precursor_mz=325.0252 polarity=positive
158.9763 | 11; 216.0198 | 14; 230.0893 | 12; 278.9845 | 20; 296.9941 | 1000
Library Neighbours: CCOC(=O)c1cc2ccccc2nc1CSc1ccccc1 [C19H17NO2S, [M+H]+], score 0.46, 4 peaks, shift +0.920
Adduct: [M+H]+
Neutral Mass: 324.0181
Candidate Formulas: C13H10Cl2N4O2 (-0.5 ppm), C11H11ClF6S (+1.6 ppm), C17H9O5P (-2.6 ppm), C9H11ClFN4O4P (-3.5 ppm), C10H11Cl2FN4O3 (-4.0 ppm); 57 CHNOPSFCl formulas within 5 ppm
Formula: C13H10Cl2N4O2
Fragments: 296.9941 C11H7Cl2N4O2+
Neutral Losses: C2H4 (ethylene) to 296.9941
Smiles: CCOC(=O)c1nn(-c2ccc(Cl)cc2Cl)c(N)c1C#N
Instrument: Orbitrap ID-X
Collision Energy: NCE 30%
